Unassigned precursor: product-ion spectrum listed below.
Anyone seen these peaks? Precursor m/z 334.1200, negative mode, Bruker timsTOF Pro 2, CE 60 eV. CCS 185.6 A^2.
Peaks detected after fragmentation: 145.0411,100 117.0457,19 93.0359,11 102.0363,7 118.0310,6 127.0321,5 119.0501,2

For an [M-H]- ion, the uncharged species has mass 334.1200 + 1.0073 = 335.1273 Da.
10 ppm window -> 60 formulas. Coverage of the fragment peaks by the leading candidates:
C19H17N3O3 +0.9 ppm, 100%
C9H15F2N9O3 +2.0 ppm, 97%
C16H18FN3O4 -2.6 ppm, 100%
C17H22NO4P -4.1 ppm, 99%
Parsimony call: C19H17N3O3 (+0.9 ppm, RDBE 13) beats C16H18FN3O4, which covers the fragments equally but needs more heteroatom kinds.
Explained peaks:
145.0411 C8H5N2O-, loss of C11H11NO2
127.0321 C8H3N2-, loss of C11H13NO3
117.0457 C7H5N2-, loss of C12H11NO3
93.0359 C6H5O-, loss of C13H11N3O2
What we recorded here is N-(4-methyl-3,4-dihydro-2H-1-benzopyran-4-yl)-4-oxo-3,4-dihydrophthalazine-1-carboxamide, with formula C19H17N3O3 and SMILES CC1(NC(=O)c2n[nH]c(=O)c3ccccc23)CCOc2ccccc21.
